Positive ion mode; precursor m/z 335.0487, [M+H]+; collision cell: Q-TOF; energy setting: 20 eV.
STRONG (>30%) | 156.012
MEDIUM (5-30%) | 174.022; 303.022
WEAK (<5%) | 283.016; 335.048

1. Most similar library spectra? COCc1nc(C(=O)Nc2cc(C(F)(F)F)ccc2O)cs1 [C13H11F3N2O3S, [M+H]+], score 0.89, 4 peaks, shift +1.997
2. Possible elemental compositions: C9H14Cl2F2N4O3 (+1.0 ppm), C10H11F5N2O3S (+1.1 ppm), C13H17Cl2N2O2P (+2.9 ppm), C13H10F4N2O2S (+4.5 ppm), C8H11ClF4N6S (+7.1 ppm); 113 CHNOPSFCl formulas within 10 ppm
3. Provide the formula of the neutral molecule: C13H10F4N2O2S
4. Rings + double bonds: 8
5. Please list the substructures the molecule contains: amide, methoxy, benzene ring, thiazole, trifluoromethyl, aryl fluoride
6. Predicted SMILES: COCc1nc(C(=O)Nc2cc(C(F)(F)F)ccc2F)cs1
